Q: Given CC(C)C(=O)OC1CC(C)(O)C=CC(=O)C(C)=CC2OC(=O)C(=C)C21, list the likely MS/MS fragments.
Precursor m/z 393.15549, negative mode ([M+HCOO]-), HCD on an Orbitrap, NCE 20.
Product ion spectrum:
44.99783	999	CHO2-
87.04481	374	C4H7O2-
215.10698	62	C14H15O2-
217.12262	65	C14H17O2-
259.09622	33	C15H15O4-
